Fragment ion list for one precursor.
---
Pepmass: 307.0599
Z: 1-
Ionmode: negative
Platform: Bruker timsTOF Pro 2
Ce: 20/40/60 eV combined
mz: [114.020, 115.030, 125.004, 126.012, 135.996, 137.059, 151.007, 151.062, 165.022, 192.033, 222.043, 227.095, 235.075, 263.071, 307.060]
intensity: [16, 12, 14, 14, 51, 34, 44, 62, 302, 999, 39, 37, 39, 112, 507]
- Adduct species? [M-H]-
- Candidate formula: C13H13ClN4O3
- Substructures: carboxylic acid; amide; benzene ring; aryl chloride
- Canonical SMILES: Cc1nn(-c2cccc(Cl)c2)nc1C(=O)NC(C)C(=O)O
